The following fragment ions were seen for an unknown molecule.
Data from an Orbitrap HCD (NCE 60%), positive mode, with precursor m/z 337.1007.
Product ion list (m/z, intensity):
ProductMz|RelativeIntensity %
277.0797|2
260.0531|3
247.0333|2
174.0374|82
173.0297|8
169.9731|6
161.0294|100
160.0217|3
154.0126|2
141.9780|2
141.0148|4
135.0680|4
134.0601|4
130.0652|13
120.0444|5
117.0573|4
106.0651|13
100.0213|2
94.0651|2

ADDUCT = [M+H]+
FORMULA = C19H16N2O2S
SMILES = c1(C(=O)CSc2cccc3cccnc23)ccc(NC(C)=O)cc1
NAME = N-{4-[2-(8-quinolinylsulfanyl)acetyl]phenyl}acetamide
